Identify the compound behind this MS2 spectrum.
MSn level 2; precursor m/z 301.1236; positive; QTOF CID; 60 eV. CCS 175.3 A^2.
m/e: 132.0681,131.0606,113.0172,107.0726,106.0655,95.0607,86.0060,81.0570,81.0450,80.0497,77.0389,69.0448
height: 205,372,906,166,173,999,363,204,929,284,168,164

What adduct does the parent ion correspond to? [M+H]+
Calculate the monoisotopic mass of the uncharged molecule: 300.1157
Can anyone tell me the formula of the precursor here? C14H17N6S+
Which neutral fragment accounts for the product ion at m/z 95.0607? C9H10N4S
Neutral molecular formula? C14H16N6S
Ring/double-bond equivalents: 10
In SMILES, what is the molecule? Cc1ccc(-n2nnnc2SCCCc2cn[nH]c2)cc1
